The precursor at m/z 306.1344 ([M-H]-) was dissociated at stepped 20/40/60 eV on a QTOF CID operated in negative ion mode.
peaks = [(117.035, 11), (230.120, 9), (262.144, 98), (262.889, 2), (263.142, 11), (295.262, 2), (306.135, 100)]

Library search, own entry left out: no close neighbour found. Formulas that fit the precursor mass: C14H23F2NO2S (-0.3 ppm), C16H21NO5 (-1.0 ppm), C12H22F5NS (+7.7 ppm); 25 CHNOPSFCl formulas within 10 ppm. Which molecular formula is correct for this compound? C16H21NO5. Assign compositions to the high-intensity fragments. 262.144 C15H20NO3-, 230.120 C14H16NO2-, 117.035 C8H5O-. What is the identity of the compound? 4-{2-[(2S,4S)-4-methoxy-2-(methoxymethyl)pyrrolidin-1-yl]-2-oxoethyl}benzoic acid. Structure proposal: COCC1CC(OC)CN1C(=O)Cc1ccc(C(=O)O)cc1.
